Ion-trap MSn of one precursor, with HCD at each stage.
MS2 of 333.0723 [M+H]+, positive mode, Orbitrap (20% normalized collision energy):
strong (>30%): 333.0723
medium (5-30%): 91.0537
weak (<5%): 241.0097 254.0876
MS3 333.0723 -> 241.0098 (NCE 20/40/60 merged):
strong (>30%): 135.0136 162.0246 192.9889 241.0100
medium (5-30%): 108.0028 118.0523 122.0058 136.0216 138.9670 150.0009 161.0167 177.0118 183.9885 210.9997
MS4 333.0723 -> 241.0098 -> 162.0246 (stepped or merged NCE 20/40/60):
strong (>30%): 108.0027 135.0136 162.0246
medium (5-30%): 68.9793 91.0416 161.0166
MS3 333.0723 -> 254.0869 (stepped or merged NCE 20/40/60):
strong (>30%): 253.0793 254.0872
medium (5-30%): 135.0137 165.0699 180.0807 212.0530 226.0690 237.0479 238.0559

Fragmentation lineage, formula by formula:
C16H17N2O2S2+ -(C7H8)-> C9H9N2O2S2+ -(CH3O2S)-> C8H6N2S+
C16H17N2O2S2+ -(CH3O2S)-> C15H14N2S+
Formula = C16H16N2O2S2
Smiles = CN(Cc1ccccc1)c1nc2c(S(C)(=O)=O)cccc2s1
Name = N-benzyl-4-methanesulfonyl-N-methyl-1,3-benzothiazol-2-amine
